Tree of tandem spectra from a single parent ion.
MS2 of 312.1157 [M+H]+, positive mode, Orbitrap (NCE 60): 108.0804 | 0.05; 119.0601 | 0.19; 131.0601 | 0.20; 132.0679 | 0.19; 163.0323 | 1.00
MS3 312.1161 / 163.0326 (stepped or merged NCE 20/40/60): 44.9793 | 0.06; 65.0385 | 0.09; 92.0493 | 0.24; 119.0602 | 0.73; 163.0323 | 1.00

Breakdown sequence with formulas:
C17H18N3OS+, minus C9H11NO gives C8H7N2S+
Which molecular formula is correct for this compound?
C17H17N3OS
Annotated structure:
c1cccc2[nH]c(CSCC(=O)Nc3ccc(C)cc3)nc12
